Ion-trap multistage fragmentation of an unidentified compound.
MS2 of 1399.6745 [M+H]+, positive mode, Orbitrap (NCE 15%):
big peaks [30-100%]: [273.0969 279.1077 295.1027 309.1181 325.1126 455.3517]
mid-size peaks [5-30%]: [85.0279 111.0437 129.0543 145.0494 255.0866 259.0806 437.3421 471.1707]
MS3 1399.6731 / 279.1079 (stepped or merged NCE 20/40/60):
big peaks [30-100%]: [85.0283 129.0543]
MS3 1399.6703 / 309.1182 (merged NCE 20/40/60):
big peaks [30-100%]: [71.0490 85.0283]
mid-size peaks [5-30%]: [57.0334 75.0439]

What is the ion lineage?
C65H107O32+, minus C54H88O24 gives C11H19O8+
C65H107O32+, minus C53H86O23 gives C12H21O9+
Give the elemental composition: C65H106O32
Q: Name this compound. Macranthoidin B
Structure, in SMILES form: CC1OC(OC2C(OC3CCC4(C)C(CCC5(C)C4CC=C4C6CC(C)(C)CCC6(C(=O)OC6OC(COC7OC(CO)C(O)C(O)C7O)C(O)C(O)C6O)CCC45C)C3(C)CO)OCC(O)C2O)C(O)C(OC2OC(CO)C(OC3OC(CO)C(O)C(O)C3O)C(O)C2O)C1O
